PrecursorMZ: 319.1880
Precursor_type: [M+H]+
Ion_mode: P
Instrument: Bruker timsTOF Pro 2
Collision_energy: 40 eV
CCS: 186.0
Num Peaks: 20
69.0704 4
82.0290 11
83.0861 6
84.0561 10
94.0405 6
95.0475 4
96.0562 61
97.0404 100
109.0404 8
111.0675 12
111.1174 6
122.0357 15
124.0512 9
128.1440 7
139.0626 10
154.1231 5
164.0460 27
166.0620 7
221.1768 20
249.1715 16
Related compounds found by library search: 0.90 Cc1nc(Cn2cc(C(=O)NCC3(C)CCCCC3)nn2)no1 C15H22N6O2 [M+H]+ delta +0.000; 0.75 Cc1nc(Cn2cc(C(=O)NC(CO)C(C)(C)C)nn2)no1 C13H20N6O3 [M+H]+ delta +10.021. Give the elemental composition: C15H22N6O2. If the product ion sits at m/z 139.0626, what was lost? C10H16N2O. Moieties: amide. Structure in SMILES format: C1(CCNC(=O)c2cn(Cc3noc(C)n3)nn2)CCCCC1. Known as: N-(2-cyclohexylethyl)-1-[(5-methyl-1,2,4-oxadiazol-3-yl)methyl]-1H-1,2,3-triazole-4-carboxamide.
